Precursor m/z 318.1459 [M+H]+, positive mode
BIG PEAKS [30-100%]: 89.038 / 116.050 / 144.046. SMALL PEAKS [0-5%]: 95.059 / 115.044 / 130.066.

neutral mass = 317.1376
formula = C16H19N3O4
smiles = c1ccc2cc(C(=O)NCC(=O)N(CC(=O)O)C(C)C)[nH]c2c1
instrument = Bruker timsTOF Pro 2
collision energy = 60 eV
ccs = 177.3
